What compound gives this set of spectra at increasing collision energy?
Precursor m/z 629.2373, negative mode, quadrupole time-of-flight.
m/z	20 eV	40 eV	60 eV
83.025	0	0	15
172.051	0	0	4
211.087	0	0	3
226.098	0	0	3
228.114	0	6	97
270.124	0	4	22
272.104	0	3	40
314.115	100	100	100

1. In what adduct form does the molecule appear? [2M-H]-
2. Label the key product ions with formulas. 314.115 C16H16N3O4-; 272.104 C14H14N3O3-; 270.124 C15H16N3O2-; 228.114 C13H14N3O-; 83.025 C3H3N2O-
3. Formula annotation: C16H17N3O4
4. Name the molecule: 1-[3-(5-methyl-1,2,4-oxadiazol-3-yl)benzoyl]piperidine-4-carboxylic acid
5. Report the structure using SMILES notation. Cc1nc(-c2cccc(C(=O)N3CCC(C(=O)O)CC3)c2)no1
